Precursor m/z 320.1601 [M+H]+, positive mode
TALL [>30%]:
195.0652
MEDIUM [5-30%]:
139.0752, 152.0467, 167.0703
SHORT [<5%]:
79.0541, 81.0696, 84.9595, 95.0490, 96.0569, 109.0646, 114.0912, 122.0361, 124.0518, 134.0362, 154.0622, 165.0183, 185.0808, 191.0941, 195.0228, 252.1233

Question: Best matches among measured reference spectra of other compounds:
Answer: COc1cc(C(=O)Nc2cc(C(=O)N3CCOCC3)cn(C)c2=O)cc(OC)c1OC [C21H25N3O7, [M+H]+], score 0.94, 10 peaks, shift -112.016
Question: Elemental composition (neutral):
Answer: C16H21N3O4
Question: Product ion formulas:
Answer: 195.0652 C10H11O4+; 152.0467 C8H8O3+; 139.0752 C8H11O2+
Question: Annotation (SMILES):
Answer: COc1cc(C(=O)NCCCn2ccnc2)cc(OC)c1OC
Question: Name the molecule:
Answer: N-[3-(1H-imidazol-1-yl)propyl]-3,4,5-trimethoxybenzamide
Question: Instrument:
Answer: Orbitrap ID-X
Question: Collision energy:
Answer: NCE 60%
